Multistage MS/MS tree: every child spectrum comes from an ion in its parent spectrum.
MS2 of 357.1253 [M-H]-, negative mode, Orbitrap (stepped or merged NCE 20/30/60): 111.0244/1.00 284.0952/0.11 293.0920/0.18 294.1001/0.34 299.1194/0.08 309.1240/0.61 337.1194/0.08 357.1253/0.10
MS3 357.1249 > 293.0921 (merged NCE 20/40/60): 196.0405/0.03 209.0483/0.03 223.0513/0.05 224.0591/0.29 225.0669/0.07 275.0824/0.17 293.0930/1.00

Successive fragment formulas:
C19H18FN2O4- -(C2H5FO)-> C17H13N2O3-
FORMULA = C19H19FN2O4
SMILES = COc1ccc(NC(=O)COc2ccccc2F)cc1N1CCCC1=O
